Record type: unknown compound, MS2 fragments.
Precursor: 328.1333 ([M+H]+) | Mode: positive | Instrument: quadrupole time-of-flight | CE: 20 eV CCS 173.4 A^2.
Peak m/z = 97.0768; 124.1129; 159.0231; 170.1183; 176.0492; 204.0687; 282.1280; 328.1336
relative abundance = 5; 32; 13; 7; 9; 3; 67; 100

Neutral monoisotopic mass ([M+H]+): 328.1333 - 1.0073 = 327.1260 Da
Of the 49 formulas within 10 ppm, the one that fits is C14H21N3O4S (+2.3 ppm, RDBE 6).
Breaking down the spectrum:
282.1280 C13H20N3O2S+, loss of formic acid (or H2O + CO) (CH2O2)
204.0687 C8H14NO3S+, loss of C6H8N2O
170.1183 C9H16NO2+, loss of C5H6N2O2S
124.1129 C8H14N+, loss of C6H8N2O4S
97.0768 C5H9N2+, loss of C9H13NO4S
Taken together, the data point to Cc1n[nH]c(C)c1S(=O)(=O)N1C(C(=O)O)CC2CCCCC21 (C14H21N3O4S).
